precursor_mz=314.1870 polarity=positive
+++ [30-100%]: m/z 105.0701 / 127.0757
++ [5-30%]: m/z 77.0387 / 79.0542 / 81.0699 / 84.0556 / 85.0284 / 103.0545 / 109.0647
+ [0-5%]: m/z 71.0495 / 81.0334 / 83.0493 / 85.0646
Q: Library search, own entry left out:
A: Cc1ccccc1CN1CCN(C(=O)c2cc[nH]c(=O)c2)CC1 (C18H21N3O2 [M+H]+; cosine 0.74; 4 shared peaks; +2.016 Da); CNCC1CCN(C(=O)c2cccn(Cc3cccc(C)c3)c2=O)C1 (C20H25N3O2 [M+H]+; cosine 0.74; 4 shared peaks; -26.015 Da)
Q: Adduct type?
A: [M+H]+
Q: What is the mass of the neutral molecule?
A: 313.1790
Q: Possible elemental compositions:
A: C18H23N3O2 (+2.2 ppm), C11H20FN9O (+7.1 ppm), C13H21F2N7 (-9.3 ppm); 25 CHNOPSFCl formulas within 10 ppm
Q: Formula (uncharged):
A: C18H23N3O2
Q: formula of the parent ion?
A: C18H24N3O2+
Q: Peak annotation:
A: 127.0757 C7H11O2+, 105.0701 C8H9+, 103.0545 C8H7+, 85.0284 C4H5O2+, 84.0556 C3H6N3+, 81.0699 C6H9+, 79.0542 C6H7+, 77.0387 C6H5+
Q: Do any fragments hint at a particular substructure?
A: 77.0387 = phenyl
Q: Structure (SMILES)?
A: CC(c1ccccc1)n1ccc(NC(=O)CCC2CCCO2)n1
Q: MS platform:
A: Bruker timsTOF Pro 2
Q: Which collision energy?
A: 40 eV
Q: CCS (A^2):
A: 176.7
